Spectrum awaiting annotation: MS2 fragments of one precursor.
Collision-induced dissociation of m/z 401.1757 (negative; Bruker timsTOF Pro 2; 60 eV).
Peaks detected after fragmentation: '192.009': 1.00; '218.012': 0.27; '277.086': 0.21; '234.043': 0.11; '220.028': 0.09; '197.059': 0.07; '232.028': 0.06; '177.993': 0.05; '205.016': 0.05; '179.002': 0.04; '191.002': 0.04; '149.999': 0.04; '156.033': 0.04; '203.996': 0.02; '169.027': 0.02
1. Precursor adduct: [M-H]-
2. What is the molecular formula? C21H27ClN4O2
3. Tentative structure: N1(C(=O)CCC2CCCC2)CCN(Cc2nc3ccc(Cl)cc3c(=O)[nH]2)CC1
